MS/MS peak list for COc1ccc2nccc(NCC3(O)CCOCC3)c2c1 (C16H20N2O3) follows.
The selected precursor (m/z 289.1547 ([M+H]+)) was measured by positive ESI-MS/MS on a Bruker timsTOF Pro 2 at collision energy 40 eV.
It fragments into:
# over 30%
173.073 [C10H9N2O+] 175.088 [C10H11N2O+] 187.088 [C11H11N2O+] 241.135 [C15H17N2O+] 243.114 [C14H15N2O2+] 271.145 [C16H19N2O2+]
# 5 to 30%
97.066 [C6H9O+] 159.070 [C10H9NO+] 225.103 [C14H13N2O+] 239.119 [C15H15N2O+] 289.156 [C16H21N2O3+]
Ion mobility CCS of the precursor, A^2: 169.0
